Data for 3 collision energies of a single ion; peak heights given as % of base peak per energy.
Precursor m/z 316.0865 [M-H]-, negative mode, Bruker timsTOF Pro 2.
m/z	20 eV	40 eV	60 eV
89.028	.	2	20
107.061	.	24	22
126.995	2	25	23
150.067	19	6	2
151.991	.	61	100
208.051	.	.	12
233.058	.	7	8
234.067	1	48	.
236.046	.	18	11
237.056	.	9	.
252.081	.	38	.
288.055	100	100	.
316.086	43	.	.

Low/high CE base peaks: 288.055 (C14H11ClN3O2-) / 151.991 (C7H3ClNO-).
- Write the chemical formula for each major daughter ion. 288.055 C14H11ClN3O2-; 151.991 C7H3ClNO-; 150.067 C7H8N3O-; 126.995 C6H4ClO-; 107.061 C6H7N2-; 89.028 C6H3N-
- Which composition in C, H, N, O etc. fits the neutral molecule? C16H16ClN3O2
- Propose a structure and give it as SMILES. CNc1cc(C(=O)NC2CCOc3c(Cl)cccc32)ccn1
